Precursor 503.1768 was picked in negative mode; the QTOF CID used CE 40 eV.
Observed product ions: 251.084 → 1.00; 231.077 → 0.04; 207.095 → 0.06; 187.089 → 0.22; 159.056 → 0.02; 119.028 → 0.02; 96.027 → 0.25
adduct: [2M-H]-
formula: C12H13FN2O3
fragments: 251.084 C12H12FN2O3-; 231.077 C12H11N2O3-
smiles: O=C(NC1(C(=O)O)CCCC1)c1ccncc1F
name: 1-(3-fluoropyridine-4-amido)cyclopentane-1-carboxylic acid
